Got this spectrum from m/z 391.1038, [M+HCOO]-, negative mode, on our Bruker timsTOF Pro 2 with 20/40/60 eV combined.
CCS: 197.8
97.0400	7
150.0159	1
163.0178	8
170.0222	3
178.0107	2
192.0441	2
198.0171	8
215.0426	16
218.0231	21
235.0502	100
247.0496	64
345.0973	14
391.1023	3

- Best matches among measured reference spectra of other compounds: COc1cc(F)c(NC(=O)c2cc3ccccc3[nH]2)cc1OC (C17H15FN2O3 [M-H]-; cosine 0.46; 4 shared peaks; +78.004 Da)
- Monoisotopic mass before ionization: 346.1053
- Candidate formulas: C13H15N8O2P (+0.1 ppm), C14H14F4N4O2 (+0.9 ppm), C14H17F3N4OS (-5.5 ppm), C8H17ClF2N8O3 (-7.0 ppm); 91 CHNOPSFCl formulas within 10 ppm
- what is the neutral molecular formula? C14H14F4N4O2
- Major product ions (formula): 345.0973 C14H13F4N4O2-, 247.0496 C10H7F4N2O-, 235.0502 C9H7F4N2O-, 218.0231 C9H4F4NO-, 198.0171 C9H3F3NO-, 163.0178 C7H3F4-, 97.0400 C4H5N2O-
- Neutral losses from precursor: CH2O2 (formic acid from the adduct) to 345.0973
- In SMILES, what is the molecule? c1(C(F)(F)F)cc(F)ccc1CNC(=O)NCCc1nc(C)no1
- Known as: 1-{[4-fluoro-2-(trifluoromethyl)phenyl]methyl}-3-[2-(3-methyl-1,2,4-oxadiazol-5-yl)ethyl]urea
